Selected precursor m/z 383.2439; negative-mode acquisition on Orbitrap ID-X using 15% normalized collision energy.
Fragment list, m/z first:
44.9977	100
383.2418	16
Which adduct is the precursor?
[M+HCOO]-
MolecularFormula:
C20H34O4
What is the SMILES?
C1(C(C)CO)CCC2(C)CC3C(CO)CC(O)C3C(C)(O)CC=C12
Compound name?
17-hydroxycyclooctatin, (rel)-
